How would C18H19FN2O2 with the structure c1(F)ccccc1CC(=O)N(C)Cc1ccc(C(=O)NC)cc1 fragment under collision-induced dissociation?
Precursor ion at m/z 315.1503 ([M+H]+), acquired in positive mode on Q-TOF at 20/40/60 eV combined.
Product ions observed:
(315.1508 450)|(284.1088 47)|(192.1502 25)|(148.0764 495)|(120.0813 1000)
(119.0734 33)|(118.0423 48)|(109.0454 39)|(107.0496 45)|(91.0546 68)
(90.0469 63)|(77.0387 41)
Collision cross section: 178.4
